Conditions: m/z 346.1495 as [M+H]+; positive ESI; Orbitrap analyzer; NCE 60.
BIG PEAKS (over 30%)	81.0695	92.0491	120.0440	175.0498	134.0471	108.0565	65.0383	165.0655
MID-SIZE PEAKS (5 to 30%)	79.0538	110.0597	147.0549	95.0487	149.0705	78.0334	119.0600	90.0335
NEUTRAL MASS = 345.1437
PRECURSOR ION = C16H20N5O4+
FRAGMENTS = 120.0440 C7H6NO+, 92.0491 C6H6N+, 81.0695 C6H9+
FORMULA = C16H19N5O4
RDBE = 10
GROUPS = carboxylic acid; amide; methoxy; benzene ring
SMILES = COc1ccc(C(=O)NC2CCC(C(=O)O)CC2)cc1-n1cnnn1
